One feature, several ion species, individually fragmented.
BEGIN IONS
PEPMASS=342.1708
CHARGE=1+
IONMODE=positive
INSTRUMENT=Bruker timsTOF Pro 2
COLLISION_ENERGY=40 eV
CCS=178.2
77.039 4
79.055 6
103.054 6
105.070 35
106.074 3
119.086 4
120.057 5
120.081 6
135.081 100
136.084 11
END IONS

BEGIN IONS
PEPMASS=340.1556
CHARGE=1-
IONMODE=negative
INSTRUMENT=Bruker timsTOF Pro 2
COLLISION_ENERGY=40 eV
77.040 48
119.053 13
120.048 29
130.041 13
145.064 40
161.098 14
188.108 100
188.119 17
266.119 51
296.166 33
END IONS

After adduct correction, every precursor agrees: 341.1635 from 342.1708 as [M+H]+, 341.1629 from 340.1556 as [M-H]-.
{"formula": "C20H23NO4", "fragments": "from the [M+H]+ precursor, 135.081 C9H11O+, 120.081 C8H10N+, 105.070 C8H9+, 103.054 C8H7+, 79.055 C6H7+", "smiles": "COc1ccccc1C(C)NC(=O)CC(C)(C(=O)O)c1ccccc1"}
